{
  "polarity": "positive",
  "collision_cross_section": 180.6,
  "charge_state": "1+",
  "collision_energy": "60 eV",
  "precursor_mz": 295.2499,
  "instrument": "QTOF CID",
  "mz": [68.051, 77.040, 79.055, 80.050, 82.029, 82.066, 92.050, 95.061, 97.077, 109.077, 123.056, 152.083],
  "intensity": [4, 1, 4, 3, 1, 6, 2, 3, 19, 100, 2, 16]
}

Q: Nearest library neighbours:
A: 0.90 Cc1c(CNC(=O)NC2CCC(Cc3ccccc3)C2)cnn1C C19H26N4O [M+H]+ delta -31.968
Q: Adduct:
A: [M+H]+
Q: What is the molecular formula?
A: C16H30N4O
Q: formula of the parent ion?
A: C16H31N4O+
Q: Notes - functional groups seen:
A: urea, pyrazole
Q: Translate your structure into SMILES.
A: Cc1n[nH]c(C)c1CNC(=O)N(CC(C)C)CC(C)(C)C
